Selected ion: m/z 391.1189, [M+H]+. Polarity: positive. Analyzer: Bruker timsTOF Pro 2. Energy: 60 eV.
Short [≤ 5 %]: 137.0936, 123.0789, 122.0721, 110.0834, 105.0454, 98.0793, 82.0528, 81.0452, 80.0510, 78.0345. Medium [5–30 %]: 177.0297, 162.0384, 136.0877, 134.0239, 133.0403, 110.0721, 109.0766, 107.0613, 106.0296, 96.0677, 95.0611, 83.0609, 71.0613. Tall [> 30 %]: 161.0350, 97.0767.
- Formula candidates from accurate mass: C10H24Cl2N8O2S (-1.0 ppm), C16H18N6O4S (+1.5 ppm), C10H23ClN6O6S (+7.2 ppm); 165 CHNOPSFCl formulas within 10 ppm
- What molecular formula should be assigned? C16H18N6O4S
- Which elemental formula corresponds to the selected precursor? C16H19N6O4S+
- Annotated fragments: 161.0350 C8H5N2O2+; 97.0767 C5H9N2+; 83.0609 C4H7N2+
- Tentative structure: Cn1ccnc1C1CNCCN1S(=O)(=O)c1ccc2[nH]c(=O)[nH]c(=O)c2c1
